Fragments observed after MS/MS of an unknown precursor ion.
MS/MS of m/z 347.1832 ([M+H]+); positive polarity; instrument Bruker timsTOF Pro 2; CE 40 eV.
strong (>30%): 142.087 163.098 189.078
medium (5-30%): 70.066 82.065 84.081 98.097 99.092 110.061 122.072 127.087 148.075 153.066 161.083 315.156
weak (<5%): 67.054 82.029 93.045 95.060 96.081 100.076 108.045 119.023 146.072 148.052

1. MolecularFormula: C16H22N6O3
2. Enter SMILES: COC(=O)N1CCCC(NC(=O)Nc2cnc3c(c2)c(C)nn3C)C1
